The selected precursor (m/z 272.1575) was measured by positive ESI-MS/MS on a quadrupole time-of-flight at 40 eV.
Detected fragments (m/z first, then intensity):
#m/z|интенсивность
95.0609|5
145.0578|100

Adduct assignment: [M+H]+
Candidate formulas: C15H23ClFN (-0.3 ppm), C13H19F2N3O (+2.2 ppm), C16H18FN3 (+6.4 ppm), C7H22ClN7O2 (-7.8 ppm), C8H22FN5O2S (+8.8 ppm); 11 CHNOPSFCl formulas within 10 ppm
Identify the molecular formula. C13H19F2N3O
Main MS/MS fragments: 145.0578 C6H7F2N2+; 95.0609 C5H7N2+
Q: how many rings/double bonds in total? 5
Report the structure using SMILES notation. Cn1cc(CNC2CC3OCCCC23)c(C(F)F)n1
Assigned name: N-{[3-(difluoromethyl)-1-methyl-1H-pyrazol-4-yl]methyl}-2-oxabicyclo[4.2.0]octan-7-amine
